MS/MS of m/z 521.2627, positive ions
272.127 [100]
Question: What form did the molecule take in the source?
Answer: [2M+Na]+
Question: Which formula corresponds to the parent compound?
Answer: C14H19NO3
Question: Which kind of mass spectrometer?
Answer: Bruker timsTOF Pro 2
Question: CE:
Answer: stepped 20/40/60 eV
Question: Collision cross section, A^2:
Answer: 225.2
